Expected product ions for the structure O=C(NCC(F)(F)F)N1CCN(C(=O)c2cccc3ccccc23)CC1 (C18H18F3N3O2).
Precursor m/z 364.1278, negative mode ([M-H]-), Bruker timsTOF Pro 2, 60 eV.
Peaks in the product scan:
over 30% at m/z 127.055.
5 to 30% at m/z 76.001 103.996.
up to 5% at m/z 182.062 194.059.
Ion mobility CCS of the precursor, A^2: 188.2
